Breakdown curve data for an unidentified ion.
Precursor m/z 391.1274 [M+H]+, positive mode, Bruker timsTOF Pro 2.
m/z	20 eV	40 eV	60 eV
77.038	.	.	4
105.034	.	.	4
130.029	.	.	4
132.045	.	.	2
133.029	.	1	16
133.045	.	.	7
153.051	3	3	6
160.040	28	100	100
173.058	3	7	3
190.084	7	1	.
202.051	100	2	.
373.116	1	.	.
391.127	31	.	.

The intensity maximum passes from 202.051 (C11H8NO3+) at low energy to 160.040 (C9H6NO2+) at high energy.
- Peak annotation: 202.051 C11H8NO3+, 160.040 C9H6NO2+, 133.029 C8H5O2+
- MolecularFormula: C20H17F3N2O3
- Putative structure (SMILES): FC(F)(F)c1ccc(CCNC(=O)CCN2C(=O)c3ccccc3C2=O)cc1
- What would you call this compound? 3-(1,3-dioxo-2,3-dihydro-1H-isoindol-2-yl)-N-{2-[4-(trifluoromethyl)phenyl]ethyl}propanamide
